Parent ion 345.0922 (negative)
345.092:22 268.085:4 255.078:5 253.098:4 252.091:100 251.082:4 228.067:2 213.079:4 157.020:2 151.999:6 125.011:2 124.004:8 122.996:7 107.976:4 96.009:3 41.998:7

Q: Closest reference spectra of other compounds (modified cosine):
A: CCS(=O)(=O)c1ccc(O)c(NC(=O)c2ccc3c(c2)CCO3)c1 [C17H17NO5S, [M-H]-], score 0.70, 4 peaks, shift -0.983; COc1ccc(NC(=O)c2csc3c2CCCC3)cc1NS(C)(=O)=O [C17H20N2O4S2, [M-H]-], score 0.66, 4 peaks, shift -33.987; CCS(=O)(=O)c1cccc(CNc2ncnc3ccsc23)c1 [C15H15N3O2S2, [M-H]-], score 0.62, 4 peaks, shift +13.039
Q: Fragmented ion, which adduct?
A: [M-H]-
Q: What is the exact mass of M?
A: 346.0987
Q: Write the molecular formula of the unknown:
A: C17H18N2O4S
Q: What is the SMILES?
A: CCS(=O)(=O)c1c[nH]c(=O)c(C(=O)N2CCCc3ccccc32)c1
Q: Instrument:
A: Orbitrap ID-X
Q: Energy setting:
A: NCE 45
